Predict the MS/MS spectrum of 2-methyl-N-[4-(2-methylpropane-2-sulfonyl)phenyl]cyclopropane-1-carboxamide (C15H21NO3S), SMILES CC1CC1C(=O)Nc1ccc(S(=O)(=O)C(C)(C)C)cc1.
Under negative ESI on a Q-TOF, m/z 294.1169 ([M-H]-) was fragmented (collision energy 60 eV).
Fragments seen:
91.042 100
173.084 52
118.030 22
134.024 16
90.034 10
107.037 9
81.035 2
Ion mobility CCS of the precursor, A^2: 198.3
